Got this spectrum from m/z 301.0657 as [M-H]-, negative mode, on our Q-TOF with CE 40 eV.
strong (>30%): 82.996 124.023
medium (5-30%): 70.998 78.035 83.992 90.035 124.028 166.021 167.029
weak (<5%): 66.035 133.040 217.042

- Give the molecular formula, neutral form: C15H14N2O3S
- Determine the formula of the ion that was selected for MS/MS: C15H13N2O3S-
- 2D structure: c1ccc(C(=O)O)cc1CNC(=O)c1csc(C2CC2)n1
